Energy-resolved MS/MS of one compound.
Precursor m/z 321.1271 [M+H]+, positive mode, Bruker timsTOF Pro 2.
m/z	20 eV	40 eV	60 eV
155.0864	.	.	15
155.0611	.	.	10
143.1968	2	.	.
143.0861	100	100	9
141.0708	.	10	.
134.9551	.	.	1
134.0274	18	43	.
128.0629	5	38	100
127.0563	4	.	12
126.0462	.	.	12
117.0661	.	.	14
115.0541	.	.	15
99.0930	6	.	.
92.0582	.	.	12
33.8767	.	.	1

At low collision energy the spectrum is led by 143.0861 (C11H11+); at high energy, 128.0629 (C10H8+) takes over.
1. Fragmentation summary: 155.0611 C10H7N2+; 143.0861 C11H11+; 141.0708 C11H9+; 134.0274 C4H8NO2S+; 128.0629 C10H8+; 126.0462 C10H6+; 115.0541 C9H7+
2. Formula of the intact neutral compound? C16H20N2O3S
3. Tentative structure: C1Cc2ccccc2C2C1C2NC(=O)CN1CCCS1(=O)=O
